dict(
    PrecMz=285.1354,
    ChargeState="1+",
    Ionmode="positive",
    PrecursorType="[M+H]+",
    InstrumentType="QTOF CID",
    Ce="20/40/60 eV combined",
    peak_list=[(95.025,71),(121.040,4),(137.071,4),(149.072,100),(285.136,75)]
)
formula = C15H16N4O2
precursor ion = C15H17N4O2+
fragments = 149.072 C8H9N2O+; 137.071 C7H9N2O+; 121.040 C6H5N2O+; 95.025 C4H3N2O+
rdbe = 10
groups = amide, pyridine, pyrazole
smiles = N1(C(=O)c2cnn(C3CCC3)c2)CCOc2ncccc21
